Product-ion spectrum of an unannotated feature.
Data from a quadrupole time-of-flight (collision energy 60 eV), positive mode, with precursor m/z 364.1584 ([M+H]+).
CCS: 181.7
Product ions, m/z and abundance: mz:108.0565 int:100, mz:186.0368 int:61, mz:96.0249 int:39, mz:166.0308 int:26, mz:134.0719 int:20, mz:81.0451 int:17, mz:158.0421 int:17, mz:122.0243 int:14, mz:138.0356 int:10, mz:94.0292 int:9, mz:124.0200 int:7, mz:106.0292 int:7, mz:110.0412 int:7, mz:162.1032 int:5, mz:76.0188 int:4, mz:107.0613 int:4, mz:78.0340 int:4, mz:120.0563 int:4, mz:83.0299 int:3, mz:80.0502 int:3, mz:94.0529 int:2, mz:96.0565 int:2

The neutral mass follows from [M+H]+ as 364.1584 - 1.0073 = 363.1511 Da.
formula_candidates=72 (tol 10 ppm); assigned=C17H19F2N5O2; error=+1.2 ppm; rdbe=10
Major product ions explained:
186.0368 C8H6F2NO2+, loss of C9H14N4
166.0308 C8H5FNO2+, loss of C9H15FN4
158.0421 C7H6F2NO+, loss of C10H14N4O
122.0243 C6H4NO2+, loss of C11H16F2N4
106.0292 C6H4NO+, loss of C11H16F2N4O
94.0292 C5H4NO+, loss of C12H16F2N4O
83.0299 C2H5F2O+, loss of C15H15N5O
81.0451 C4H5N2+, loss of C13H15F2N3O2
78.0340 C5H4N+, loss of C12H16F2N4O2
Which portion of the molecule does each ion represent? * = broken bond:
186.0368 *C(=O)c1cccnc1OCC(F)F
158.0421 *c1cccnc1OCC(F)F
122.0243 *Oc1ncccc1C(*)=O
94.0292 *Oc1ncccc1*
Match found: C17H19F2N5O2 / c1cnc(OCC(F)F)c(C(=O)NC2CCN(c3cccnn3)CC2)c1
